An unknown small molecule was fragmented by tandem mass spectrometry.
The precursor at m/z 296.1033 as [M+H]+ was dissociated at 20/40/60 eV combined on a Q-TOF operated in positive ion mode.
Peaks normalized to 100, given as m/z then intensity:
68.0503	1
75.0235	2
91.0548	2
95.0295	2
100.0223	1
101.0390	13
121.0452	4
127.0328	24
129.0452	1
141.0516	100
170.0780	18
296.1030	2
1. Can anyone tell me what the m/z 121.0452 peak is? C8H6F+
2. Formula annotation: C14H15F2N3S
3. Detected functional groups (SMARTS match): secondary amine; benzene ring; aryl fluoride
4. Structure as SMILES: Cc1cc(F)c(CNCc2nnc(C3CC3)s2)c(F)c1
